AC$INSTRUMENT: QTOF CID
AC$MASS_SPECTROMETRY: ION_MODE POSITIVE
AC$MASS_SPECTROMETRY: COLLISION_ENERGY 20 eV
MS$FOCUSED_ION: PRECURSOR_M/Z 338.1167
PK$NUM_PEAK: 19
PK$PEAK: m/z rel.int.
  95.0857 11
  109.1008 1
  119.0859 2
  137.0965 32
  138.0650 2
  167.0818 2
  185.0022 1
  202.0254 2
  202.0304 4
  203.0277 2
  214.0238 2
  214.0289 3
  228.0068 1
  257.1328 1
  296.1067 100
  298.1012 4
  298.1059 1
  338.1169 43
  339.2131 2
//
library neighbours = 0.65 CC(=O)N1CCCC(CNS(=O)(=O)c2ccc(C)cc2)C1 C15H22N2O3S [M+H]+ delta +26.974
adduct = [M+H-NH3]+
candidate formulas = C15H22N4O4S (-0.6 ppm), C21H23O3P (-7.1 ppm), C22H23ClO2 (-7.6 ppm); 76 CHNOPSFCl formulas within 10 ppm
formula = C15H22N4O4S
fragments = 296.1067 C13H18N3O3S+, 137.0965 C9H13O+, 95.0857 C7H11+
groups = amide; sulfonamide; pyridine
name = 3-cyclohexyl-3-[(2-sulfamoylpyridin-4-yl)formamido]propanamide
smiles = C(N)(=O)CC(NC(=O)c1ccnc(S(N)(=O)=O)c1)C1CCCCC1
